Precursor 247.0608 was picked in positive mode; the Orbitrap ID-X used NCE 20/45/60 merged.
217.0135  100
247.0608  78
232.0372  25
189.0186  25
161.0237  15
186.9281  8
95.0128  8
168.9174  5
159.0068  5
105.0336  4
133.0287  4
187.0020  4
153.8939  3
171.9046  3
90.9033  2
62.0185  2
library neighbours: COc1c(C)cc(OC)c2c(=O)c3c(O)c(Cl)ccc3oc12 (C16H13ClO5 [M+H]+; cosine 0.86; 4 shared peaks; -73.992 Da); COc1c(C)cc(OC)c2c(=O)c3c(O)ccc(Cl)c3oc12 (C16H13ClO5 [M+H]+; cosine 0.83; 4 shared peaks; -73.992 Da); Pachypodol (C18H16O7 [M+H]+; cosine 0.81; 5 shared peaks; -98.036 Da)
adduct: [M+H]+
neutral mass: 246.0528
candidate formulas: C7H16Cl2N2O3 (-1.1 ppm), C10H11FO6 (-1.8 ppm), C14H6N4O (-2.6 ppm), C13H10O5 (+2.8 ppm), C7H3FN10 (+3.7 ppm); 13 CHNOPSFCl formulas within 5 ppm
formula: C13H10O5
precursor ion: C13H11O5+
class: Furanocoumarins
name: Isopimpinellin
smiles: O(C)c1c2ccoc2c(OC)c2oc(=O)ccc12
